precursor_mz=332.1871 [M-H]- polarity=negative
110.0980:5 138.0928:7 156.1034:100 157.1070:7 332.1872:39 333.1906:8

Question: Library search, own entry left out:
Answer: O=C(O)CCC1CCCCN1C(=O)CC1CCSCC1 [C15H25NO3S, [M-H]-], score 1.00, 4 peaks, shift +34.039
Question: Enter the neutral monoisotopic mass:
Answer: 333.1940
Question: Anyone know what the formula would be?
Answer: C19H27NO4
Question: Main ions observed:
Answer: 156.1034 C8H14NO2-, 138.0928 C8H12NO-, 110.0980 C7H12N-
Question: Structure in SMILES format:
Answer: COc1cccc(C(C)CC(=O)N2CCCCC2CCC(=O)O)c1
Question: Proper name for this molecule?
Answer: 3-{1-[3-(3-methoxyphenyl)butanoyl]piperidin-2-yl}propanoic acid
Question: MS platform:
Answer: Bruker timsTOF Pro 2
Question: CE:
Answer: 20/40/60 eV combined
Question: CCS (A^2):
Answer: 181.4
